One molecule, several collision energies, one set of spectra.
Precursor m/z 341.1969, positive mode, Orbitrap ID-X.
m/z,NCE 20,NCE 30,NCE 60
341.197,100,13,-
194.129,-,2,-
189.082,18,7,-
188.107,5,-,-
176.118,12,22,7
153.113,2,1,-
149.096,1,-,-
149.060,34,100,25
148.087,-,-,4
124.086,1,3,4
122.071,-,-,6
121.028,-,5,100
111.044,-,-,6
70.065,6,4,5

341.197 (C19H25N4O2+) is most intense at low collision energy but is overtaken by 121.028 (C7H5O2+) at high collision energy.
Which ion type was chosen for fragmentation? [M+H]+
Write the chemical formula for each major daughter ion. 176.118 C10H14N3+; 149.060 C9H9O2+; 121.028 C7H5O2+
Predicted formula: C19H24N4O2
Output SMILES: CCOc1ccc(C(=O)NC2CCCN(c3ccc(C)nn3)C2)cc1
